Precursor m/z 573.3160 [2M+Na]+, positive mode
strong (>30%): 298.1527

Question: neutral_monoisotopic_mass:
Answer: 275.1634
Question: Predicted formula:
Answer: C15H21N3O2
Question: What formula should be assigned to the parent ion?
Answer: C30H42N6NaO4+
Question: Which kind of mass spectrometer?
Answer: Bruker timsTOF Pro 2
Question: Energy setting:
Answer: 20 eV
Question: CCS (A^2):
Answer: 247.2
